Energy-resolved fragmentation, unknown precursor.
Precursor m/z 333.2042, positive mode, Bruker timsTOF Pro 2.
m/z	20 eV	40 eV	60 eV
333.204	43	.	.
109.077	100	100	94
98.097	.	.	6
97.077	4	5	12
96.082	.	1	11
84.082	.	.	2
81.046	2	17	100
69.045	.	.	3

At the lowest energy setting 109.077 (C6H9N2+) is the base peak; at the highest, 81.046 (C4H5N2+) is.
- State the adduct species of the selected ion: [M+H]+
- Formula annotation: C16H24N6O2
- 2D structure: CCn1cncc1CNC1CCCCN(Cc2nc(C)no2)C1=O
- What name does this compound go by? 3-{[(1-ethyl-1H-imidazol-5-yl)methyl]amino}-1-[(3-methyl-1,2,4-oxadiazol-5-yl)methyl]azepan-2-one
